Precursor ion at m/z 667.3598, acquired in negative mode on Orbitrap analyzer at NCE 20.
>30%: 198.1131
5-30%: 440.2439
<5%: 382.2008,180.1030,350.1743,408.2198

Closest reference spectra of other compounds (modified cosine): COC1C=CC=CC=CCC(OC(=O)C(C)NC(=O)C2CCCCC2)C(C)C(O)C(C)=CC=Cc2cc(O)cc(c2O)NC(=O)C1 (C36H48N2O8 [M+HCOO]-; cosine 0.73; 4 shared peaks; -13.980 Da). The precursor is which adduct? [M+HCOO]-. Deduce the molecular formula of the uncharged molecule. C36H50N2O7. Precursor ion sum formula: C37H51N2O9-. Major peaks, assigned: 440.2439 C26H34NO5-; 198.1131 C10H16NO3-; 180.1030 C10H14NO2-. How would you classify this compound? Phenylpropanoids and polyketides / Macrolactams. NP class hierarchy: Polyketides > Macrolides. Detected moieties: ester; amide; lactam; phenol; alcohol; methoxy; benzene ring. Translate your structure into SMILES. C1C=CC=CC=CC(OC)CC(=O)Nc2cc(O)cc(c2)CCC=C(C)C(O)C(C)C1OC(=O)C(C)NC(=O)C1CCCCC1. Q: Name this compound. Trienomycin A. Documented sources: Streptomyces seoulensis.
